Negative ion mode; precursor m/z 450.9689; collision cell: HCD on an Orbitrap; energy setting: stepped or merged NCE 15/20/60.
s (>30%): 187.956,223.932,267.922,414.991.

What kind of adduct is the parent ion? [M+Cl]-
What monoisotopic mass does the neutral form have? 416.0000
Formula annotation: C16H14Cl2N2O5S
Identify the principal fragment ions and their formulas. 414.991 C16H13Cl2N2O5S-
To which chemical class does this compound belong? Benzoic acids and derivatives
Groups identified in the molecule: ester; amide; sulfonamide; benzene ring; aryl chloride
Elucidated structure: NS(=O)(=O)c1cc(C(=O)OCCNC(=O)c2ccccc2)c(Cl)cc1Cl
